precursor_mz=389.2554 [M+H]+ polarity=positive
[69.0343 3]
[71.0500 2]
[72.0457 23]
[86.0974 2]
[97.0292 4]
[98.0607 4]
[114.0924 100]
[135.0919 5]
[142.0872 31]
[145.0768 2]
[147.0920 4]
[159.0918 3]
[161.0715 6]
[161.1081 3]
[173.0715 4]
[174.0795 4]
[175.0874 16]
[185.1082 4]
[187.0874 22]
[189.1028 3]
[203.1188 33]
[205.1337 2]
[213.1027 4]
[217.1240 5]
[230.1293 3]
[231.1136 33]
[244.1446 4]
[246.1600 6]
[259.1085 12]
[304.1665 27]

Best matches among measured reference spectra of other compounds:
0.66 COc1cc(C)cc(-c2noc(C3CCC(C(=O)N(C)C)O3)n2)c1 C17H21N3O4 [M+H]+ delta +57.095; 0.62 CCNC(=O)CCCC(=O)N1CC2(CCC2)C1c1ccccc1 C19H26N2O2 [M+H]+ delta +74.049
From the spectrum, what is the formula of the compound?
C21H32N4O3
Write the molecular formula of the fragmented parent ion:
C21H33N4O3+
Which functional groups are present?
amide, tertiary amine, aniline nitrogen, benzene ring, piperazine
Annotated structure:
CC(C)N1CCN(c2cccc(NC(=O)C3CCC(C(=O)N(C)C)O3)c2)CC1
Which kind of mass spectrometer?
Bruker timsTOF Pro 2
Energy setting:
60 eV
Collision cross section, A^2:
196.9
